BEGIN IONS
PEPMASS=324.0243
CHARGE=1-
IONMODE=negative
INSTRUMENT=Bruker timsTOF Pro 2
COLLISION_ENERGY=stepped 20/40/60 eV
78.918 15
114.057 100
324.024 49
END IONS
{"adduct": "[M-H]-", "formula": "C14H16BrNO3", "fragments": "114.057 C5H8NO2-; 78.918 Br-", "diagnostic_ions": "78.918 = bromide", "smiles": "O=C(O)C1CCCN1C(=O)CCc1ccc(Br)cc1"}
